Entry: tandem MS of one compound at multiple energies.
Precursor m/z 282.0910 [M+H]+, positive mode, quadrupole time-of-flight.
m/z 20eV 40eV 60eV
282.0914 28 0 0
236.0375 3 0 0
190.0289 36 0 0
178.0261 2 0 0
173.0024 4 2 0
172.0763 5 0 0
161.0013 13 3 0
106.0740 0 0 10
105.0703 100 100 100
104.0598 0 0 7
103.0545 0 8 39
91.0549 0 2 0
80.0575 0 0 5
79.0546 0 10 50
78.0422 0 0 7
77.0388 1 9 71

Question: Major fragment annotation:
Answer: 190.0289 C5H8N3O3S+; 161.0013 C4H5N2O3S+; 105.0703 C8H9+; 103.0545 C8H7+; 79.0546 C6H7+; 77.0388 C6H5+
Question: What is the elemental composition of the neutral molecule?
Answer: C12H15N3O3S
Question: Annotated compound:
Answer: 3-amino-5-methyl-N-[(4-methylphenyl)methyl]-1,2-oxazole-4-sulfonamide
Question: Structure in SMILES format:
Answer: o1nc(N)c(S(=O)(=O)NCc2ccc(C)cc2)c1C
